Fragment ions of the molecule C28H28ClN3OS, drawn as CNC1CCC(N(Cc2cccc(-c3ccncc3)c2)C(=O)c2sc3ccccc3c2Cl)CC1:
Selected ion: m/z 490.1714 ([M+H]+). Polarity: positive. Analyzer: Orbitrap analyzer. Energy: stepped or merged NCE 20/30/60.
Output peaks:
dominant (above 30% of base peak): 168.0809 [C12H10N+]	194.9668 [C9H4ClOS+]
intermediate (5-30%): 81.0698 [C6H9+]	112.1120 [C7H14N+]	167.0730 [C12H9N+]	379.0668 [C21H16ClN2OS+]	459.1292 [C27H24ClN2OS+]
minor (below 5%): 79.0542 [C6H7+]	169.0884 [C12H11N+]
